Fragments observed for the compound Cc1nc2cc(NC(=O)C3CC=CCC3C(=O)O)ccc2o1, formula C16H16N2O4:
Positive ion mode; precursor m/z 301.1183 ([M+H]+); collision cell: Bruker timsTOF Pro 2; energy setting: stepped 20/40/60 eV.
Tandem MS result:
strong (>30%): 147.056 [C8H7N2O+] 149.071 [C8H9N2O+] 175.051 [C9H7N2O2+] 229.061 [C12H9N2O3+] 283.108 [C16H15N2O3+] 301.119 [C16H17N2O4+]
medium (5-30%): 79.055 [C6H7+] 81.071 [C6H9+] 106.030 [C6H4NO+] 108.045 [C6H6NO+] 132.045 [C8H6NO+] 160.040 [C9H6NO2+] 188.035 201.066 [C11H9N2O2+] 214.087 [C13H12NO2+] 255.113 [C15H15N2O2+]
CCS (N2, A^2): 171.7
